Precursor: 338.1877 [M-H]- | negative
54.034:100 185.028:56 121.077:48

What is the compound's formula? C20H25N3O2
What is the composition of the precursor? C20H24N3O2-
Suggested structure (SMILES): C1CCC(C(=O)NCc2cc(C3CC3)nn2C)C(c2ccccc2)O1
MS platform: Orbitrap ID-X
Which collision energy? NCE 45%
